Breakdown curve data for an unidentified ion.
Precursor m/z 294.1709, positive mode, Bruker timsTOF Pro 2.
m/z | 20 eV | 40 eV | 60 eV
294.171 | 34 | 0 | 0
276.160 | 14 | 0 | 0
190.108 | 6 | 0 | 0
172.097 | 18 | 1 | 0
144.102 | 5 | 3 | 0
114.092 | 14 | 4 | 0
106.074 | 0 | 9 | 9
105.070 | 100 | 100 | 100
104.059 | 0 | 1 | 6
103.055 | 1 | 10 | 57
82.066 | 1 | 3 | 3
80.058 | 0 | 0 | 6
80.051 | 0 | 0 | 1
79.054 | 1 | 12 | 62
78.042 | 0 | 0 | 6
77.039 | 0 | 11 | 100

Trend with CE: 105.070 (C8H9+) dominant early, 77.039 (C6H5+) dominant late.
{"adduct": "[M+H]+", "fragments": "276.160 C16H22NO3+; 172.097 C8H14NO3+; 114.092 C6H12NO+; 105.070 C8H9+; 103.055 C8H7+; 79.054 C6H7+; 77.039 C6H5+", "formula": "C16H23NO4", "smiles": "COC1CC(CO)N(C(=O)COCCc2ccccc2)C1", "name": "1-[(2S,4S)-2-(hydroxymethyl)-4-methoxypyrrolidin-1-yl]-2-(2-phenylethoxy)ethan-1-one"}
